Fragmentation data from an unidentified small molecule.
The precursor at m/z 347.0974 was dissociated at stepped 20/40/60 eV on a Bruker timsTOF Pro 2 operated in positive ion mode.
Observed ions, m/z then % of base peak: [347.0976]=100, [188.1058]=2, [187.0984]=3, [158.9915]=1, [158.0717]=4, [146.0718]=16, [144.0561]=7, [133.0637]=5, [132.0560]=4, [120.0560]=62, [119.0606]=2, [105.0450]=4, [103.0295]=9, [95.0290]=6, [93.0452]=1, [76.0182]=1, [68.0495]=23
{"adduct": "[M+H]+", "precursor_ion": "C16H16FN4O2S+", "fragments": "146.0718 C8H8N3+, 144.0561 C8H6N3+, 120.0560 C6H6N3+, 103.0295 C6H3N2+, 68.0495 C4H6N+", "formula": "C16H15FN4O2S", "groups": "aniline nitrogen; nitrile; sulfonamide; benzene ring; pyridine; piperazine; aryl fluoride", "smiles": "c1cc(S(=O)(=O)N2CCN(c3cc(C#N)ccn3)CC2)ccc1F", "name": "2-[4-(4-fluorobenzenesulfonyl)piperazin-1-yl]pyridine-4-carbonitrile"}
